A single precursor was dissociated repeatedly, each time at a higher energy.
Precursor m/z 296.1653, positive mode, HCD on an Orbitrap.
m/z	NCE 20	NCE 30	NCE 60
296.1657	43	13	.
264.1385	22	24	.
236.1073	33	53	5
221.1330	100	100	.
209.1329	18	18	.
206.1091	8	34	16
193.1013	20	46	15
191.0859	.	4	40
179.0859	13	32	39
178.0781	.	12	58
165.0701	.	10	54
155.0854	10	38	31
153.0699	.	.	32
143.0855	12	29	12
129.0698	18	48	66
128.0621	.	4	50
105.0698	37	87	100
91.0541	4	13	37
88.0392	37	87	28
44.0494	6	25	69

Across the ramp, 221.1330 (C17H17+) is the base peak at the low end and 105.0698 (C8H9+) at the high end.
Adduct: [M+H-H2O]+
Fragments: 264.1385 C18H18NO+; 236.1073 C16H14NO+; 221.1330 C17H17+; 209.1329 C16H17+; 206.1091 C16H14+; 193.1013 C15H13+; 191.0859 C15H11+; 179.0859 C14H11+
Formula: C19H23NO3
Name: Mavoglurant
Smiles: COC(=O)N1CCC2C1CCCC2(O)C#Cc1cccc(C)c1
